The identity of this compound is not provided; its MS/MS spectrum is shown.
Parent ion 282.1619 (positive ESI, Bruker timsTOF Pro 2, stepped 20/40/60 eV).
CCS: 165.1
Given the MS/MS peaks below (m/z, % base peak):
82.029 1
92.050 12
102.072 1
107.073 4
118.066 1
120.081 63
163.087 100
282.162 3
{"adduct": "[M+H]+", "fragments": "163.087 C9H11N2O+, 120.081 C8H10N+, 107.073 C7H9N+, 92.050 C6H6N+", "formula": "C14H20FN3O2", "rdbe": "6", "name": "4-fluoro-2-(hydroxymethyl)-N-[2-(3-methylpyridin-2-yl)ethyl]pyrrolidine-1-carboxamide", "smiles": "c1cnc(CCNC(=O)N2CC(F)CC2CO)c(C)c1"}
